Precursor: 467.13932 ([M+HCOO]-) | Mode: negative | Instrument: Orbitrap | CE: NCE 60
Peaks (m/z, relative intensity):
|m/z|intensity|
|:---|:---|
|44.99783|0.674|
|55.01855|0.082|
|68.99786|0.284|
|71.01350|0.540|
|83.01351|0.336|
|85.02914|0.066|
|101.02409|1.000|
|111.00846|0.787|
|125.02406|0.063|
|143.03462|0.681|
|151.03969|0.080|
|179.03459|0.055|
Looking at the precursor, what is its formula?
C18H27O14-
What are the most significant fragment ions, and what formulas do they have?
143.03462 C6H7O4-, 111.00846 C5H3O3-, 101.02409 C4H5O3-, 71.01350 C3H3O2-, 44.99783 CHO2-
What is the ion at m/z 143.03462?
C6H7O4-
Formula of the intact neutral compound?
C17H26O12
Structural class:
Lipids and lipid-like molecules > Prenol lipids > Terpene glycosides
Assign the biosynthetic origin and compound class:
Terpenoids > Monoterpenoids > Iridoids monoterpenoids
Structure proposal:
COC(=O)C1=COC(OC2OC(CO)C(O)C(O)C2O)C2C(CO)C(O)C(O)C12
